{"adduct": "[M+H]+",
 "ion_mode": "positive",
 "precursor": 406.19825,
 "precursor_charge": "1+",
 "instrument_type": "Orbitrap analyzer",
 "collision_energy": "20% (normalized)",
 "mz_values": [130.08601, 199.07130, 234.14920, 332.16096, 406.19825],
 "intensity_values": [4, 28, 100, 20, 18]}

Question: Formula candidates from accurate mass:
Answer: C19H33FNO3PS (+1.7 ppm), C14H28F4N5O2P (-1.7 ppm), C16H23F4N7O (+2.4 ppm), C20H27N3O6 (+2.4 ppm), C15H34Cl2FN5S (+3.4 ppm); 54 CHNOPSFCl formulas within 5 ppm
Question: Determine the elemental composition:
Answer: C20H27N3O6
Question: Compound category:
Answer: Organic acids and derivatives > Carboxylic acids and derivatives > Amino acids, peptides, and analogues
Question: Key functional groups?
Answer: carboxylic acid; ester; amide; imide; secondary amine; urea; benzene ring
Question: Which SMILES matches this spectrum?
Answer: C(=O)(OCC)C(CCc1ccccc1)NC(C)C(=O)N1C(=O)N(C)CC1C(=O)O
Question: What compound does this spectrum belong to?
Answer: imidapril
